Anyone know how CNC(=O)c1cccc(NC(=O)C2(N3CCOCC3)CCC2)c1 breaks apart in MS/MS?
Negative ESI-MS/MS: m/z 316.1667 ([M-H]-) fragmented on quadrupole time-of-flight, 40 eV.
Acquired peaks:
149.0718 [100]
175.0509 [44]
288.1358 [42]
175.0874 [34]
118.0295 [22]
316.1678 [11]
92.0502 [7]
258.1230 [6]
118.0645 [5]
232.1094 [4]
244.1106 [4]
201.0668 [3]
229.0976 [2]
